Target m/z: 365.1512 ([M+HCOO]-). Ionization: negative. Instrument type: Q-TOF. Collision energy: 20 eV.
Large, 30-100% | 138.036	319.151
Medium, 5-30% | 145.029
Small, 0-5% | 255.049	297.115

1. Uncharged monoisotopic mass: 320.1536
2. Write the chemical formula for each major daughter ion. 138.036 C7H5FNO-
3. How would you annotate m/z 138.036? C7H5FNO-
4. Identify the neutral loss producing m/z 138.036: C11H17NO4
5. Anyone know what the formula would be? C17H21FN2O3
6. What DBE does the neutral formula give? 8
7. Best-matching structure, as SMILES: c1cc(F)ccc1C(=O)NCCC(=O)N1CCOCC12CCC2
